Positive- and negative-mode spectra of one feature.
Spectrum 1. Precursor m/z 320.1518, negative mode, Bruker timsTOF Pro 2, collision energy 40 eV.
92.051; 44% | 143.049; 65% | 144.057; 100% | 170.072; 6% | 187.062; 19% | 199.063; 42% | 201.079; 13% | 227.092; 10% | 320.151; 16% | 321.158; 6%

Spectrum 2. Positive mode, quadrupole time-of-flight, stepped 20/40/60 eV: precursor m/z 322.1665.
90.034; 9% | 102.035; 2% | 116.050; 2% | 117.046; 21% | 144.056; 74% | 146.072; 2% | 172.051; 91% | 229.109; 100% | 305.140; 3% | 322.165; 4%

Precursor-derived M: 321.1591 from 320.1518 as [M-H]-, 321.1592 from 322.1665 as [M+H]+.
1. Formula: C18H19N5O
2. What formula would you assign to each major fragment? from the [M-H]- precursor, 199.063 C10H7N4O-, 187.062 C9H7N4O-, 144.057 C8H6N3-, 143.049 C10H7O-, 92.051 C6H6N-
3. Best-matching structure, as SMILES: CC(CNC(=O)c1cccc(-c2ncn[nH]2)c1)Nc1ccccc1
